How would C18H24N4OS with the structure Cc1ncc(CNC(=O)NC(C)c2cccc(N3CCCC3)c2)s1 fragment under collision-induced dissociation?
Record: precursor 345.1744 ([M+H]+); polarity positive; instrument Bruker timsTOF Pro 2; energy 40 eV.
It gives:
dominant [30-100%] at m/z 174.128.
intermediate [5-30%] at m/z 112.022,132.081,155.028,172.113,217.134.
minor [0-5%] at m/z 100.022,175.087,189.139.
